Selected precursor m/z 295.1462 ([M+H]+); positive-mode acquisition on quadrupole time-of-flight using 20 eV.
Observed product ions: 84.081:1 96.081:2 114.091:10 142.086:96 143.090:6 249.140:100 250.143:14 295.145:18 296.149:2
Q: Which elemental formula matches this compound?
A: C15H19FN2O3
Q: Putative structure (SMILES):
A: Cc1ccc(NC(=O)CN2CCCC2(C)C(=O)O)c(F)c1
